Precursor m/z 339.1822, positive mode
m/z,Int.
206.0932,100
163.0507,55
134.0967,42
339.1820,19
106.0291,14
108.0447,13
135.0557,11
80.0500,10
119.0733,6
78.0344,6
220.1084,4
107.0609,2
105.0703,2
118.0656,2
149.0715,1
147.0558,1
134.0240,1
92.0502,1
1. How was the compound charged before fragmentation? [M+H]+
2. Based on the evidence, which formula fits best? C19H22N4O2
3. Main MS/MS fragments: 206.0932 C10H12N3O2+, 163.0507 C8H7N2O2+, 135.0557 C7H7N2O+, 134.0967 C9H12N+, 119.0733 C8H9N+, 108.0447 C6H6NO+, 106.0291 C6H4NO+, 80.0500 C5H6N+
4. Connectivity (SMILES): C1CN(C(=O)c2ccc(C(=O)NC)nc2)C(c2ccccc2)CN1C
5. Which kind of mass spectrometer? Bruker timsTOF Pro 2
6. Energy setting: stepped 20/40/60 eV
7. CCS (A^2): 191.3
